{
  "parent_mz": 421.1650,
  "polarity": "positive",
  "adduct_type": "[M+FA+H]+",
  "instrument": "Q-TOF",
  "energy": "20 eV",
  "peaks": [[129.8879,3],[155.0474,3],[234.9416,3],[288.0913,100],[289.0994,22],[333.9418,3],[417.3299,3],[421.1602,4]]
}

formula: C19H23ClN4O2
fragments: 288.0913 C15H15ClN3O+
smiles: C1(CN2CCOCC2)CCCN1C(=O)c1cnn(-c2cccc(Cl)c2)c1
